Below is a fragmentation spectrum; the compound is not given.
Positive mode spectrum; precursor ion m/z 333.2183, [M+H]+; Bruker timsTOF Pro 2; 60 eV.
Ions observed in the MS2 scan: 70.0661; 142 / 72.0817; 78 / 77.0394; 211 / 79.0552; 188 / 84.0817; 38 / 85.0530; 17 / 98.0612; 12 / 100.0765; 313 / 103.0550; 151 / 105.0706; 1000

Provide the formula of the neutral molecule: C19H28N2O3. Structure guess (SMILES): Cc1ccccc1COC1CCN(C(=O)C2CN(C)CCO2)CC1.
